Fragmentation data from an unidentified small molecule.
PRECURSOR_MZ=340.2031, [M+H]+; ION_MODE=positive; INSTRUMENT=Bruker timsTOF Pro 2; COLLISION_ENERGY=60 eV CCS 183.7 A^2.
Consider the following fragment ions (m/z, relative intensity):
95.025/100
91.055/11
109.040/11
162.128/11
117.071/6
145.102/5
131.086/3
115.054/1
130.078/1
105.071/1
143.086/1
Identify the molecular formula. C20H25N3O2. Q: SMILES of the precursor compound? O=C(c1ccnn1C1CCOCC1)N1CCC(Cc2ccccc2)C1.
